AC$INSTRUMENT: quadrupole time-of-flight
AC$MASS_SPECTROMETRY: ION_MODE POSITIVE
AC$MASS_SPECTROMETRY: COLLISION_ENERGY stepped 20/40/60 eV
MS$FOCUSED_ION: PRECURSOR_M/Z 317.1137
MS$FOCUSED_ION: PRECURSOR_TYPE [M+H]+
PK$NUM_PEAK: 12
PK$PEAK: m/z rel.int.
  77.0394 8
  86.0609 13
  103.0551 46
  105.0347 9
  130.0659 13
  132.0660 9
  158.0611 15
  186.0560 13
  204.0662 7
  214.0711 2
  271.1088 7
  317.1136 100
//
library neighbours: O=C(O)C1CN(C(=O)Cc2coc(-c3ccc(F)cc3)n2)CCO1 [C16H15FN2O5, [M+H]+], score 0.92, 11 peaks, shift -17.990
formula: C16H16N2O5
precursor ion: C16H17N2O5+
neutral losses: CH2O2 (formic acid (or H2O + CO)) to 271.1088
name: 4-[2-(2-phenyl-1,3-oxazol-4-yl)acetyl]morpholine-2-carboxylic acid
smiles: O=C(O)C1CN(C(=O)Cc2coc(-c3ccccc3)n2)CCO1
